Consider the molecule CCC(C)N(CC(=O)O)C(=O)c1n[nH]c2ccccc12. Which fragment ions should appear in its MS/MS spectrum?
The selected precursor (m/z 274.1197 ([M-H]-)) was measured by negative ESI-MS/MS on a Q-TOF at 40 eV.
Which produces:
Big peaks: 117.045 [C7H5N2-]
Mid-size peaks: 116.026, 174.067 [C9H8N3O-], 230.130 [C13H16N3O-]
Small peaks: 144.033 [C8H4N2O-], 173.059, 186.067 [C10H8N3O-]
